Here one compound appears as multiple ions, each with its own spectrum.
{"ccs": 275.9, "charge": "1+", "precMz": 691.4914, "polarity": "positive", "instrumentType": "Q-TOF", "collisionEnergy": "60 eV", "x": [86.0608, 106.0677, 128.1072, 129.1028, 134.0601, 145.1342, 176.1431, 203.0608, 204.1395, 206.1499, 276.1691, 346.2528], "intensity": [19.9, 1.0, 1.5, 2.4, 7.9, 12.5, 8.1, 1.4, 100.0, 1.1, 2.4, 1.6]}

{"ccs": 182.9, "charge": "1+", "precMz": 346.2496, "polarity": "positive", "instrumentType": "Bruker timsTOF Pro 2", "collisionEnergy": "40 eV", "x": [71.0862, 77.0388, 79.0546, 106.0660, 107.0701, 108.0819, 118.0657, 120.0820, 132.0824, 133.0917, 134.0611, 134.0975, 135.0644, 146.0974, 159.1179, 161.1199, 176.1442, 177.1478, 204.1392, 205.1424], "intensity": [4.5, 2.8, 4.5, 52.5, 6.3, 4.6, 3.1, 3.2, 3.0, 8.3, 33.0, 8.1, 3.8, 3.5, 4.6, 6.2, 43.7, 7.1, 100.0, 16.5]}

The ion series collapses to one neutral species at 345.2421 from 691.4914 as [2M+H]+; 345.2423 from 346.2496 as [M+H]+.
Q: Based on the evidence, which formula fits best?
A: C20H31N3O2
Q: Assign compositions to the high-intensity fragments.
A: from the [2M+H]+ precursor, 204.1395 C13H18NO+, 176.1431 C12H18N+, 134.0601 C8H8NO+, 86.0608 C4H8NO+
Q: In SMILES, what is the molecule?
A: CC(=O)NC1CCCN(C(=O)c2cccc(NC(C)C(C)C)c2C)C1
Q: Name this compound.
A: N-(1-{2-methyl-3-[(3-methylbutan-2-yl)amino]benzoyl}piperidin-3-yl)acetamide
